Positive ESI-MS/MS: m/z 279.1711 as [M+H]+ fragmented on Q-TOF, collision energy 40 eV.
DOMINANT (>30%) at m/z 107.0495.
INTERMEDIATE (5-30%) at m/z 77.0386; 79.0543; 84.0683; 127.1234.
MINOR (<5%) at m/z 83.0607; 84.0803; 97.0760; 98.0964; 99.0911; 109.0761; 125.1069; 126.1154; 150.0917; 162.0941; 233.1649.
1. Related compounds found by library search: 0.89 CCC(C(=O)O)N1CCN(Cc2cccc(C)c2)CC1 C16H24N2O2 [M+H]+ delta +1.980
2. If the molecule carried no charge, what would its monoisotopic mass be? 278.1630
3. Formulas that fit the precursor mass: C15H22N2O3 (+2.8 ppm), C13H19FN6 (-6.1 ppm), C15H22F4 (-7.0 ppm), C15H25ClF2 (+9.1 ppm); 13 CHNOPSFCl formulas within 10 ppm
4. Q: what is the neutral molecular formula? C15H22N2O3
5. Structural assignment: CCC(C(=O)O)N1CCN(Cc2cccc(O)c2)CC1
